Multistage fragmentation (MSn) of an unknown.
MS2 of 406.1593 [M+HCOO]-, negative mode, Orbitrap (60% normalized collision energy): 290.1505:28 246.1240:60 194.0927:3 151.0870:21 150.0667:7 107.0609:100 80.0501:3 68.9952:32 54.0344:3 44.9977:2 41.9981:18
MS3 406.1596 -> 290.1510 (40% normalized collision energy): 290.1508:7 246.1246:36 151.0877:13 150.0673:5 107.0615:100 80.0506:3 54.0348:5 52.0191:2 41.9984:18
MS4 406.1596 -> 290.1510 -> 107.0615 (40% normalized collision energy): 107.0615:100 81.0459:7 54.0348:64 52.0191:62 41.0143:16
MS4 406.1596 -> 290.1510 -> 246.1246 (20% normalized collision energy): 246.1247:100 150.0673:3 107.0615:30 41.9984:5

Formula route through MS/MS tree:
C17H23F3N3O5- -(C2H3F3O2)-> C15H20N3O3- -(C9H13NO3)-> C6H7N2-
C17H23F3N3O5- -(C2H3F3O2)-> C15H20N3O3- -(C2H4O)-> C13H16N3O2-
- Molecular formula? C16H22F3N3O3
- What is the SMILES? CC1Cc2c(C(=O)NC3CCC(O)(C(F)(F)F)CC3)n[nH]c2C(C)O1
